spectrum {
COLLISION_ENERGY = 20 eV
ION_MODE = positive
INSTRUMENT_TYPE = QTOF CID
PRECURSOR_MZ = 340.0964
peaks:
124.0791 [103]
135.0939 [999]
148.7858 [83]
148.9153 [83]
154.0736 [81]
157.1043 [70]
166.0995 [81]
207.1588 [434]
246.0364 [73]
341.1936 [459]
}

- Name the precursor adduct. [M+H]+
- Which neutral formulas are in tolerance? C14H17N3O5S (+0.7 ppm), C14H23ClFNOS2 (-0.7 ppm), C15H18FN3OS2 (+4.7 ppm); 86 CHNOPSFCl formulas within 10 ppm
- Molecular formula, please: C14H17N3O5S
- Which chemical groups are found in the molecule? sulfonamide, benzene ring, pyrimidine
- Top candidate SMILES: CCOc1ccc(S(=O)(=O)Nc2cn(C)c(=O)n(C)c2=O)cc1
